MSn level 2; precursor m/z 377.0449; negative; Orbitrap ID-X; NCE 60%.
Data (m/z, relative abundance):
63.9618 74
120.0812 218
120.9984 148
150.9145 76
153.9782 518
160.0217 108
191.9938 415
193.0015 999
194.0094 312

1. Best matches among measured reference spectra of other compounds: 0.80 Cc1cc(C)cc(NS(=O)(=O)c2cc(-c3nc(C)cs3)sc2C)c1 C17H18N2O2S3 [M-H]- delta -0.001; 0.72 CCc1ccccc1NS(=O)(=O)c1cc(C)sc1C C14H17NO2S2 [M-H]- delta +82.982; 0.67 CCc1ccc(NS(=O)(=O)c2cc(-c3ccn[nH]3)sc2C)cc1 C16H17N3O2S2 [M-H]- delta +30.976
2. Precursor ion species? [M-H]-
3. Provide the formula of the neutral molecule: C17H18N2O2S3
4. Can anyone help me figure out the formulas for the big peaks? 194.0094 C9H8NS2-; 193.0015 C9H7NS2-; 191.9938 C9H6NS2-; 120.9984 C6H3NS-; 120.0812 C8H10N-
5. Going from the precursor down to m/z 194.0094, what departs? C8H9NO2S
6. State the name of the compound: N-(2-ethylphenyl)-2-methyl-5-(4-methyl-1,3-thiazol-2-yl)thiophene-3-sulfonamide
7. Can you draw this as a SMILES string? CCc1ccccc1NS(=O)(=O)c1cc(-c2nc(C)cs2)sc1C
